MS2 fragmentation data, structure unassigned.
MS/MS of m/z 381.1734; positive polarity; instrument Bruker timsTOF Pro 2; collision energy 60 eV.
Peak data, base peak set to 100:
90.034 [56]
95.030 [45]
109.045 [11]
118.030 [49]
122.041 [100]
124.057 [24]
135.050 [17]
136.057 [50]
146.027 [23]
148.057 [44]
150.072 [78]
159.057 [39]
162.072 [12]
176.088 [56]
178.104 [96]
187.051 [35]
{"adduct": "[M+H]+", "precursor_ion": "C21H22FN4O2+", "formula": "C21H21FN4O2", "rdbe": "13", "smiles": "Cc1nnc(-c2cccc(C(=O)NC3CCCN(c4cccc(F)c4)C3)c2)o1"}
